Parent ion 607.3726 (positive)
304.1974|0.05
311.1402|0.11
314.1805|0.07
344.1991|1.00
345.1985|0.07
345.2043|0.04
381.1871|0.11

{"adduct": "[2M+H]+", "formula": "C18H25NO3", "precursor_ion": "C36H51N2O6+", "instrument": "Bruker timsTOF Pro 2", "collision_energy": "20 eV", "ccs": "248.6"}
